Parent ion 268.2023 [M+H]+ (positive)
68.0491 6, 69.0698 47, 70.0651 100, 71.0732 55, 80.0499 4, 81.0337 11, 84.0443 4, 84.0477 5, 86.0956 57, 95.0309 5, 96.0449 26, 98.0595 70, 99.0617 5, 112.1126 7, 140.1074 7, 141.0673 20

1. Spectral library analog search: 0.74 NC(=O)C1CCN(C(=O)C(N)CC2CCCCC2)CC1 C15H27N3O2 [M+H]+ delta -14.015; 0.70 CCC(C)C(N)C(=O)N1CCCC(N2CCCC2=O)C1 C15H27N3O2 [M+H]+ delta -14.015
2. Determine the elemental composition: C14H25N3O2
3. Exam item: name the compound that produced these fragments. 3-(2,2-dimethylcyclopropyl)-1-[(5-oxo-1-propylpyrrolidin-3-yl)methyl]urea
4. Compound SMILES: CCCN1CC(CNC(=O)NC2CC2(C)C)CC1=O
5. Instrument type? Bruker timsTOF Pro 2
6. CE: 60 eV
7. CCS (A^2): 166.0
